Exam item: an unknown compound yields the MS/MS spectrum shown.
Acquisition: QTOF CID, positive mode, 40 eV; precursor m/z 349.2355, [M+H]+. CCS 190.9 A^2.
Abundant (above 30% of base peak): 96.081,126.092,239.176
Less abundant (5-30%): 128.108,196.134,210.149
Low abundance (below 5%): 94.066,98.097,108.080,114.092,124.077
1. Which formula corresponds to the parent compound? C17H28N6O2
2. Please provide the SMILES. CC1CN(C(=O)C2CCN(Cc3nnnn3C3CC3)CC2)CC(C)O1
3. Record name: 4-{1-[(1-cyclopropyl-1H-1,2,3,4-tetrazol-5-yl)methyl]piperidine-4-carbonyl}-2,6-dimethylmorpholine
